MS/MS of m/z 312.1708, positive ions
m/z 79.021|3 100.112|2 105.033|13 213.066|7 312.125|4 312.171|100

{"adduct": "[M+H]+", "formula": "C18H21N3O2", "fragments": "213.066 C12H9N2O2+", "groups": "amide; benzene ring; pyrimidine", "smiles": "c1(-c2cc(=O)n(CC(=O)N3CCCCCC3)cn2)ccccc1", "name": "3-(2-(azepan-1-yl)-2-oxoethyl)-6-phenylpyrimidin-4(3H)-one", "instrument": "Orbitrap ID-X", "collision_energy": "NCE 20"}
